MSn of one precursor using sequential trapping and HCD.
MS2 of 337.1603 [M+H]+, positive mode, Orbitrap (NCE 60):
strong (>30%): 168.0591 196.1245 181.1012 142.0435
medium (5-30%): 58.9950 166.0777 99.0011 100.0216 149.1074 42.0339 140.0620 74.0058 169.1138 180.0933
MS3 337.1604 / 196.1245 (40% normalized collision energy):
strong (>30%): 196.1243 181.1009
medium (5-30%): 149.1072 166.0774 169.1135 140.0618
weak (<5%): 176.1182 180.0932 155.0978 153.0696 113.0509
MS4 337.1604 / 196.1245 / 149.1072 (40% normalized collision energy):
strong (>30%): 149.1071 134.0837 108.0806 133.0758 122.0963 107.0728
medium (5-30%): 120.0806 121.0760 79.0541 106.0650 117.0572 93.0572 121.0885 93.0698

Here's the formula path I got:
C15H22FN6S+, minus C5H7N3S gives C10H15FN3+, minus CH2FN gives C9H13N2+
formula	C15H21FN6S
smiles	Cc1nnc(N2CCN(c3ncnc(C(C)(C)C)c3F)CC2)s1
